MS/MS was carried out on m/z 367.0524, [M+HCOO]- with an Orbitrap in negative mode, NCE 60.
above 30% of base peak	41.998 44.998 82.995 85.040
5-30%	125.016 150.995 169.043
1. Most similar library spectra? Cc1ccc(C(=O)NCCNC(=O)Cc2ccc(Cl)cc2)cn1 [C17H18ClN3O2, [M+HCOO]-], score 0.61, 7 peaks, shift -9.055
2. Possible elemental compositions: C15H15ClN2O2S (-0.2 ppm), C9H15F4N2O2PS (+4.3 ppm), C10H10ClF3N6O (-4.6 ppm); 47 CHNOPSFCl formulas within 5 ppm
3. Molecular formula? C15H15ClN2O2S
4. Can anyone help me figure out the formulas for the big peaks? 82.995 C4H3S-; 41.998 CNO-
5. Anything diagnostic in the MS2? 41.998 = cyanate
6. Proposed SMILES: O=C(Cc1ccc(Cl)cc1)NCCNC(=O)c1cccs1
